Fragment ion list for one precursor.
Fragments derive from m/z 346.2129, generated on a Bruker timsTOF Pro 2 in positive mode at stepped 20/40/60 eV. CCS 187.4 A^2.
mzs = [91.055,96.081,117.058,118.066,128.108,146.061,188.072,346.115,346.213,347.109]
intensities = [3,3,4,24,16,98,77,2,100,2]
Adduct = [M+H]+
Neutral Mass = 345.2052
Precursor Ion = C19H28N3O3+
Fragments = 188.072 C11H10NO2+, 146.061 C9H8NO+, 128.108 C7H14NO+, 118.066 C8H8N+, 117.058 C8H7N+
Diagnostic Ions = 91.055 = benzyl/tropylium
Formula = C19H27N3O3
Rdbe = 8
Groups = amide, methoxy, tertiary amine, benzene ring, pyrrolidine
Smiles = COC1CC(CN(C)C(=O)c2ccc3c(c2)CCN3C(C)=O)N(C)C1
Name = 1-acetyl-N-{[(2S,4S)-4-methoxy-1-methylpyrrolidin-2-yl]methyl}-N-methyl-2,3-dihydro-1H-indole-5-carboxamide
